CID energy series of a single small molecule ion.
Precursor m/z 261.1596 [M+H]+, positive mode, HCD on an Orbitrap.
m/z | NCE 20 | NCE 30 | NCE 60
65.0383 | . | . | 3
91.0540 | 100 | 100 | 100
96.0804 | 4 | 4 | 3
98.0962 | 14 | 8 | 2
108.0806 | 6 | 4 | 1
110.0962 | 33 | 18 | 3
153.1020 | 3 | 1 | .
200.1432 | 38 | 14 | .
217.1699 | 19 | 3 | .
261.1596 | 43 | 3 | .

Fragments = 217.1699 C14H21N2+; 200.1432 C14H18N+; 110.0962 C7H12N+; 98.0962 C6H12N+; 91.0540 C7H7+
Formula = C15H20N2O2
Smiles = CC1CN(C(=O)OCc2ccccc2)C12CCNC2
